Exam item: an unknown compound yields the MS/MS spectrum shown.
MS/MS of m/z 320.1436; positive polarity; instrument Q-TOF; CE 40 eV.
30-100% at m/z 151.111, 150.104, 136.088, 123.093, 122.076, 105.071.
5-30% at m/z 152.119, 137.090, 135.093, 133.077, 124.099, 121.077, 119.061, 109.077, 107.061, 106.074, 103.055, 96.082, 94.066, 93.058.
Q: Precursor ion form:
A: [M+H]+
Q: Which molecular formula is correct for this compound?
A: C16H21N3O2S
Q: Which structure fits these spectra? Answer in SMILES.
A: C1Cc2c(cnn2C)CN(S(=O)(=O)Cc2ccc(C)cc2)C1
